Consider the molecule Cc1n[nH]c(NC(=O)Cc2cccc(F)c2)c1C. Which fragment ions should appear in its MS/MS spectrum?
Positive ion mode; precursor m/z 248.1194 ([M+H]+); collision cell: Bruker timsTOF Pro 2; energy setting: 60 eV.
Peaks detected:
m/z (Th) | RA
109.0452 | 100
83.0295 | 46
112.0873 | 12
97.0636 | 10
95.0606 | 9
96.0557 | 6
89.0390 | 5
68.0496 | 2
CCS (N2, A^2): 156.1
